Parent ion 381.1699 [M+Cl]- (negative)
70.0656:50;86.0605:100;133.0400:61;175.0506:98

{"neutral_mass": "346.2005", "candidate_formulas": "C18H26N4O3 (0.0 ppm), C10H28ClFN8O2 (-0.8 ppm), C16H31N2O4P (-4.8 ppm); 16 CHNOPSFCl formulas within 5 ppm", "formula": "C18H26N4O3", "groups": "amide, urea, benzene ring", "smiles": "CC(=O)Nc1cccc(NC(=O)N2CCCN(C(=O)C(C)C)CC2)c1", "instrument": "Orbitrap ID-X", "collision_energy": "60% (normalized)"}
